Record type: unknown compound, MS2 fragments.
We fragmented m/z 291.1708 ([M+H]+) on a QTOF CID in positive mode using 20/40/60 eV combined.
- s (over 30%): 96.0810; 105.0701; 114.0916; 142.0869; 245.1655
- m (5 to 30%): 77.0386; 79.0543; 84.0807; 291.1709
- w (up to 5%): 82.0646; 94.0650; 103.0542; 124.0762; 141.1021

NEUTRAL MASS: 290.1630
NEUTRAL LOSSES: CH2O2 (formic acid (or H2O + CO)) to 245.1655
DIAGNOSTIC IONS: 77.0386 = phenyl
FORMULA: C16H22N2O3
SMILES: Cc1ccccc1CNC(=O)CN1CCCC1(C)C(=O)O
